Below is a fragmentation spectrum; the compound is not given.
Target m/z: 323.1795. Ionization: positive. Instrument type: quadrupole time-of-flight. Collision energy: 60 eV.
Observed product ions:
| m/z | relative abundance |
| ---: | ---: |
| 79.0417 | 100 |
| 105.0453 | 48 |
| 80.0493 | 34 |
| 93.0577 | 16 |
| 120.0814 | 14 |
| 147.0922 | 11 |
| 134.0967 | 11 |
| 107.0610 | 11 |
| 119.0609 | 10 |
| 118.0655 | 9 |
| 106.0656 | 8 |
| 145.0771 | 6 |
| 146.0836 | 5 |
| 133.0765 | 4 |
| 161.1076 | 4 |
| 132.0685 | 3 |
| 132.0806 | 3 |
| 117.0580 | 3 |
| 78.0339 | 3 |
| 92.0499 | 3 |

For [M+H]+ the neutral molecule weighs 323.1795 - 1.0073 = 322.1722.
29 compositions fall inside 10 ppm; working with C17H26N2O2S (+2.2 ppm; RDBE 6).
How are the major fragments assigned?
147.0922 C9H11N2+, loss of C8H16O2S
134.0967 C9H12N+, loss of C8H15NO2S
120.0814 C8H10N+, loss of C9H17NO2S
119.0609 C7H7N2+, loss of C10H20O2S
107.0610 C6H7N2+, loss of C11H20O2S
105.0453 C6H5N2+, loss of C11H22O2S
93.0577 C6H7N+, loss of C11H20NO2S
80.0493 C5H6N+, loss of C12H21NO2S
79.0417 C5H5N+, loss of C12H22NO2S
Substructures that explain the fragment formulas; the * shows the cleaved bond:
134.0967 *C(c1ccncc1)C(*)(C)C
93.0577 *C(*)c1ccncc1
80.0493 *c1ccncc1
79.0417 *c1ccncc1
Note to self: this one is N1(S(=O)(=O)CCC2CCCC2)CC(C)(C)C1c1ccncc1, C17H26N2O2S.
